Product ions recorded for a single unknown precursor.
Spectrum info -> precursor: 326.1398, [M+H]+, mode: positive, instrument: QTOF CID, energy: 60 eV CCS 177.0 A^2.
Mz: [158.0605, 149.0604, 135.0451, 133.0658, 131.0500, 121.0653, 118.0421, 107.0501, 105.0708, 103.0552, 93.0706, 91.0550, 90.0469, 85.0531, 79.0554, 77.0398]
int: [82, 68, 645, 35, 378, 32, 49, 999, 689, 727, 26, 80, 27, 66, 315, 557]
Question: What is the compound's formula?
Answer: C19H19NO4
Question: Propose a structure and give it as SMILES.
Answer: O=C(O)c1ccc(CCC(=O)N2CCOc3ccccc3C2)cc1
